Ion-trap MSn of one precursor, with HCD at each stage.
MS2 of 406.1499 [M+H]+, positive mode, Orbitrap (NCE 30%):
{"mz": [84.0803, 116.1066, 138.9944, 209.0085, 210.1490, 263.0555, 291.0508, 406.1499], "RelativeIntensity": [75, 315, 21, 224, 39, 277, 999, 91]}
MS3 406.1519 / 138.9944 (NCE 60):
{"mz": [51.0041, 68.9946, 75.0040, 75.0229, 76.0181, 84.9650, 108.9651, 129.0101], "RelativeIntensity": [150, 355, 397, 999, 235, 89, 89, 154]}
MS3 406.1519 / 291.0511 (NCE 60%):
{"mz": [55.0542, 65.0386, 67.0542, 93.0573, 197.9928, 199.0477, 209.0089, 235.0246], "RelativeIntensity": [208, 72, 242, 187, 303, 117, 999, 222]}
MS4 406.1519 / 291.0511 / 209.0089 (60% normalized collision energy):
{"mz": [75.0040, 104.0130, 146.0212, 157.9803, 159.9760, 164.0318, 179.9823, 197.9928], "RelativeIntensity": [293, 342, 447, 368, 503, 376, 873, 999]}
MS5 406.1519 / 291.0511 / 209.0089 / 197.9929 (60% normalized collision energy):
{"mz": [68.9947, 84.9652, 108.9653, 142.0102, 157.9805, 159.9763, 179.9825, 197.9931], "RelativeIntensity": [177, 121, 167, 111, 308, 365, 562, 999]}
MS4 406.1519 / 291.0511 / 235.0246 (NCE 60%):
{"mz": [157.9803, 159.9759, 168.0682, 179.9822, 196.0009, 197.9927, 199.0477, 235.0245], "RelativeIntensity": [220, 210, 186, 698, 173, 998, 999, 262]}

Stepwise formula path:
C18H24ClF3N3O2+, minus C6H13NO gives C12H11ClF3N2O+, minus C5H6O gives C7H5ClF3N2+
C18H24ClF3N3O2+, minus C6H13NO gives C12H11ClF3N2O+, minus C3H4O gives C9H7ClF3N2+
{"formula": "C18H23ClF3N3O2", "smiles": "COC1CCCN(C(=O)C2CCN(c3ncc(C(F)(F)F)cc3Cl)CC2)C1"}
